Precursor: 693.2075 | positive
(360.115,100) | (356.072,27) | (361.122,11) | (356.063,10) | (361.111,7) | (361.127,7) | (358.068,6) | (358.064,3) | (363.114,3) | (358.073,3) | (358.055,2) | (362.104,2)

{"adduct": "[2M+Na]+", "formula": "C16H18FN3O2S", "instrument": "Bruker timsTOF Pro 2", "collision_energy": "stepped 20/40/60 eV"}
